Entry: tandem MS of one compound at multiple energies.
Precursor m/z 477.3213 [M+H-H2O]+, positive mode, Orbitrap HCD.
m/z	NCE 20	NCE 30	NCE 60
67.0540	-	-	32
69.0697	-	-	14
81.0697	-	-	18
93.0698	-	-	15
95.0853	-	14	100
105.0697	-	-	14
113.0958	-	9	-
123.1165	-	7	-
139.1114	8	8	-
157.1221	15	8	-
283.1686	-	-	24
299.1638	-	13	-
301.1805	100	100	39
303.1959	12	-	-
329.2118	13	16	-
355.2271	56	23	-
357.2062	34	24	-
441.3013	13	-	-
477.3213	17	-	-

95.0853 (C7H11+) becomes the base peak at high energy, while 301.1805 (C19H25O3+) holds that role at low energy.
formula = C28H46O7
class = Steroids and steroid derivatives / Bile acids, alcohols and derivatives
smiles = CC(C)C(C)(O)CC(O)C(C)(O)C1CCC2(O)C3=CC(=O)C4CC(O)C(O)CC4(C)C3CCC12C
name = Panuosterone
